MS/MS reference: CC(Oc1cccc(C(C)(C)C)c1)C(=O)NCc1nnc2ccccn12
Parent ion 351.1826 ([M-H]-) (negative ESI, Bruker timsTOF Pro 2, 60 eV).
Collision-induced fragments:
(172.039, 2),(150.105, 5),(149.097, 100) "C10H13O-",(134.074, 55) "C7H8N3-",(133.066, 79) "C9H9O-",(118.041, 13) "C6H4N3-",(91.030, 4)
CCS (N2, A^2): 184.5
